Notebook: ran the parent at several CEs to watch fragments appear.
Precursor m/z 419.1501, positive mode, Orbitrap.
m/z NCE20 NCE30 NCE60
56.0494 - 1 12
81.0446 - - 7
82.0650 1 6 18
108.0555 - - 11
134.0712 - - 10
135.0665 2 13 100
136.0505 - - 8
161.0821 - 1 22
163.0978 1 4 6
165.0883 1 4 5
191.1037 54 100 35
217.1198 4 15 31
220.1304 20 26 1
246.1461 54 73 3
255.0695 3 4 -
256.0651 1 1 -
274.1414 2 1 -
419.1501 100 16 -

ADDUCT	[M+H]+
FRAGMENTS	246.1461 C11H16N7+, 220.1304 C9H14N7+, 217.1198 C10H13N6+, 191.1037 C8H11N6+, 82.0650 C5H8N+, 56.0494 C3H6N+
FORMULA	C18H20ClFN8O
SMILES	Clc1cc(NC(=O)CN2CCN(c3ncnc4c3nnn4CC)CC2)ccc1F
